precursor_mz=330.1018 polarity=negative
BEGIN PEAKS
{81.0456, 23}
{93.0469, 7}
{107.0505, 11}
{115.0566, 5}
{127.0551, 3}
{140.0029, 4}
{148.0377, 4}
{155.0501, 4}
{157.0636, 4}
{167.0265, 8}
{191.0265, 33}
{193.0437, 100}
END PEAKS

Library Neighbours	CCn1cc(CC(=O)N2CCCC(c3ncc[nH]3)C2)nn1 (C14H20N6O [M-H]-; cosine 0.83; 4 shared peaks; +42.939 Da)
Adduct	[M-H]-
Candidate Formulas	C17H18ClN3O2 (+1.0 ppm), C9H22ClN5O4S (+2.9 ppm), C13H24Cl2FNO3 (-8.0 ppm); 59 CHNOPSFCl formulas within 10 ppm
Formula	C17H18ClN3O2
Fragments	193.0437 C11H10ClO-; 191.0265 C11H8ClO-; 167.0265 C9H8ClO-; 107.0505 C7H7O-; 81.0456 C4H5N2-
Smiles	Cc1[nH]cnc1CNC(=O)C1CC12CCOc1ccc(Cl)cc12
Instrument	Bruker timsTOF Pro 2
Collision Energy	60 eV
Ccs	182.8
